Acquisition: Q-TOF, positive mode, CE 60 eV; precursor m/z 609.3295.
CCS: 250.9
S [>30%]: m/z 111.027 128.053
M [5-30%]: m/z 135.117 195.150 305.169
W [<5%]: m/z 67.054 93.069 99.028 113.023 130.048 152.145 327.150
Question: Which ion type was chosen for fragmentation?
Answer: [2M+H]+
Question: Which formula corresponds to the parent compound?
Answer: C17H24N2OS
Question: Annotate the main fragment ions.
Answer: 305.169 C17H25N2OS+, 195.150 C11H19N2O+, 135.117 C10H15+, 128.053 C6H10NS+, 111.027 C6H7S+
Question: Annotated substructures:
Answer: urea; thiophene
Question: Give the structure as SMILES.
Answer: O=C(NCCc1cccs1)NC1CC2CC1C1CCCC21
